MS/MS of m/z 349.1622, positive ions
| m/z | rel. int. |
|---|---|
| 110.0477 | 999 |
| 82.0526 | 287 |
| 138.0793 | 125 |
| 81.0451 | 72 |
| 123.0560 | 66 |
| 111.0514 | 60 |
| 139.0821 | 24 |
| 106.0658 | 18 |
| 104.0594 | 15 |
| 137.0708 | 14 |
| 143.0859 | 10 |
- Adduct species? [M+Na]+
- Neutral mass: 326.1743
- Which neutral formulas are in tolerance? C18H22N4O2 (-4.0 ppm), C10H24ClFN8O (-4.9 ppm), C15H23FN4O3 (-7.5 ppm); 32 CHNOPSFCl formulas within 10 ppm
- Formula: C18H22N4O2
- Formula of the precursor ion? C18H22N4NaO2+
- MS2 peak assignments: 138.0793 C7H10N2O+; 123.0560 C6H7N2O+; 110.0477 C5H6N2O+; 82.0526 C4H6N2+; 81.0451 C4H5N2+
- What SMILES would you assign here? N#Cc1ccccc1N1CCCN(C(=O)CNC(=O)C2CC2)CC1
- MS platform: Bruker timsTOF Pro 2
- CE: 60 eV
- CCS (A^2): 178.7
